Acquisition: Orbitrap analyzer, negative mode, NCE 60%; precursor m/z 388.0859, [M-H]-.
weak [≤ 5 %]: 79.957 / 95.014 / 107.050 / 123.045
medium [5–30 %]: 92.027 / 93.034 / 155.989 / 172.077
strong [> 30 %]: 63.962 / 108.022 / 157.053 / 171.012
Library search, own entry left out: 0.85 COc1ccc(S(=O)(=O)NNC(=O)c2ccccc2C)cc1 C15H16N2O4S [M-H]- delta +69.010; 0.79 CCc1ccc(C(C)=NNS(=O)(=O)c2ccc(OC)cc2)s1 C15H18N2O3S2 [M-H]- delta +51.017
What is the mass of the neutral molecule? 389.0933
Elemental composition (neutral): C19H19NO6S
Major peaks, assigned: 171.012 C7H7O3S-; 155.989 C6H4O3S-; 93.034 C6H5O-; 92.027 C6H4O-; 63.962 O2S-
Anyone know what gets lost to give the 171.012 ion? C12H11NO3
Based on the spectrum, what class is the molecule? Indolyl carboxylic acids and derivatives
Exam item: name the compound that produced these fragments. Indeglitazar
What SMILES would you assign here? COc1ccc(S(=O)(=O)n2cc(CCC(=O)O)c3cc(OC)ccc32)cc1
